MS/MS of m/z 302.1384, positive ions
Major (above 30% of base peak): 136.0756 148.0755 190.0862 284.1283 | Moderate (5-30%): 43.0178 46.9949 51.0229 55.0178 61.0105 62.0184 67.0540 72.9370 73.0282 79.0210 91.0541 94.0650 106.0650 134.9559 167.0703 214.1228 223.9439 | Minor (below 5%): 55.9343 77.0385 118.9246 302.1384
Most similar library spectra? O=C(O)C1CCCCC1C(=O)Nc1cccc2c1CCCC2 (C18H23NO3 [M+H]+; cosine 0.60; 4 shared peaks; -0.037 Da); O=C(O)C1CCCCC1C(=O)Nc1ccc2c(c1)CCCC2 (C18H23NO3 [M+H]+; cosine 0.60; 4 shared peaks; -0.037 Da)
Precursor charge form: [M+H]+
Possible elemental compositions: C17H19NO4 (-0.9 ppm), C12H20ClN5O2 (+1.9 ppm), C11H25Cl2N3O2 (-4.2 ppm); 18 CHNOPSFCl formulas within 5 ppm
So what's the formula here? C17H19NO4
Which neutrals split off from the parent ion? H2O (water) to 284.1283
Calculate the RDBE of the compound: 9
What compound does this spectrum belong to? 3-[(3-acetylphenyl)carbamoyl]bicyclo[2.2.1]heptane-2-carboxylic acid
Connectivity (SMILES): CC(=O)c1cccc(NC(=O)C2C3CCC(C3)C2C(=O)O)c1
MS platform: Orbitrap ID-X, MSn scans merged into one pseudo-MS2
Energy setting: stepped or merged NCE 15/20/40/60
